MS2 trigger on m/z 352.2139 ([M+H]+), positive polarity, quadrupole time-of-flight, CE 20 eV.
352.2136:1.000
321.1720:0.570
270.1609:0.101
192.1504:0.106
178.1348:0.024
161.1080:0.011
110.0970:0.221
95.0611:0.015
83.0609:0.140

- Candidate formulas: C17H26FN5O2 (-1.2 ppm), C20H25N5O (+2.0 ppm), C16H30FNO6 (+2.6 ppm), C15H31FN3O3P (-5.9 ppm), C17H29N5OS (-7.6 ppm); 23 CHNOPSFCl formulas within 10 ppm
- Anyone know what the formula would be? C20H25N5O
- Fragment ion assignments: 321.1720 C19H21N4O+; 270.1609 C16H20N3O+; 192.1504 C11H18N3+; 110.0970 C7H12N+; 83.0609 C4H7N2+
- SMILES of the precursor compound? CN1CCCC(CNC(=O)Cc2ccc(C#N)cc2)C1c1cncn1C
- What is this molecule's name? 2-(4-cyanophenyl)-N-{[(2R,3S)-1-methyl-2-(1-methyl-1H-imidazol-5-yl)piperidin-3-yl]methyl}acetamide
